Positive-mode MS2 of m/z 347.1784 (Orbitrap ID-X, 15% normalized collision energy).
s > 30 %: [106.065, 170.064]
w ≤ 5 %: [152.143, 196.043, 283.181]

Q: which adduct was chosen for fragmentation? [M+H]+. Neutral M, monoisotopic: 346.1715. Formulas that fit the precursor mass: C19H26N2O2S (-1.1 ppm), C15H29ClF2O4 (-3.2 ppm), C21H27ClO2 (+3.4 ppm), C12H23FN8OS (+3.4 ppm), C11H25ClF2N6O2 (+4.5 ppm); 27 CHNOPSFCl formulas within 5 ppm. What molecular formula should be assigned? C19H26N2O2S. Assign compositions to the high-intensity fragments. 170.064 C8H12NOS+; 152.143 C10H18N+; 106.065 C7H8N+. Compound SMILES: C[S+]([O-])Cc1ccccc1NC(=O)NC1CC2CC1C1CCCC21.
